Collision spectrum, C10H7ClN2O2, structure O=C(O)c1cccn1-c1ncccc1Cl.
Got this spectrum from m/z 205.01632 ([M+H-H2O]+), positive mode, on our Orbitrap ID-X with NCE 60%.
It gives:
strong (>30%): 122.99956 130.00543 142.05266 [C9H6N2+] 150.01062
medium (5-30%): 76.01795 [C5H2N+] 96.04421 [C5H6NO+] 111.99479 [C5H3ClN+] 115.04155
